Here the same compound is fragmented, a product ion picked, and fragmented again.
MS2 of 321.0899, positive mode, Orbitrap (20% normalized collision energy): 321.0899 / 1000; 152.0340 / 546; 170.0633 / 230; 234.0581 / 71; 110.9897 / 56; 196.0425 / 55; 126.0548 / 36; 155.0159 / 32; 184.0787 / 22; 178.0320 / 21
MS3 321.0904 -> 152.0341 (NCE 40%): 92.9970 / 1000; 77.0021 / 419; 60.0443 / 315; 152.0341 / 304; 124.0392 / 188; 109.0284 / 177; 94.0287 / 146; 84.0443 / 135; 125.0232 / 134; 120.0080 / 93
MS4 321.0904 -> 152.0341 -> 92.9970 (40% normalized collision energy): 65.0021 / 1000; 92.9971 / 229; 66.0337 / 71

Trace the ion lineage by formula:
C15H17N2O4S+ -(C8H11NOS)-> C7H6NO3+ -(C2H5NO)-> C5HO2+
1. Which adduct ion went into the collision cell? [M+H]+
2. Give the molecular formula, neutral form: C15H16N2O4S
3. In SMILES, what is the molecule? COc1cc(=O)[nH]cc1C(=O)N1CCOC(c2ccsc2)C1
